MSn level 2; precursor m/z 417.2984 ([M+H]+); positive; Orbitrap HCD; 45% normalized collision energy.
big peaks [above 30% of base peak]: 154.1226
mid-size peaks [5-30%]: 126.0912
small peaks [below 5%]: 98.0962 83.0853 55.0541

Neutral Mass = 416.2900
Precursor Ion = C22H37N6O2+
Fragments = 154.1226 C9H16NO+, 126.0912 C7H12NO+, 98.0962 C6H12N+
Formula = C22H36N6O2
Rdbe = 8
Groups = amide; piperidine
Smiles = NC(=O)C1CCN(c2nnc(C3CCCC3)n2CCC(=O)N2CCCCCC2)CC1
